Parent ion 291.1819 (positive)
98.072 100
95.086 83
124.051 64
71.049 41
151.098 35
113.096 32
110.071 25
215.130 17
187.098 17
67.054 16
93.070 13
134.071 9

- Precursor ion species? [M+H]+
- Best-fit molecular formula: C15H22N4O2
- Note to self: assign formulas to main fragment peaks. 151.098 C7H11N4+, 124.051 C5H6N3O+, 98.072 C4H8N3+, 95.086 C7H11+, 71.049 C4H7O+
- functional_groups: amide; nitrile; pyrazole
- Output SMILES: CCC1OCCCC1C(=O)Nc1cc(C)n(CCC#N)n1
- Instrument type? Bruker timsTOF Pro 2
- Which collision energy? 40 eV
- CCS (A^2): 171.9
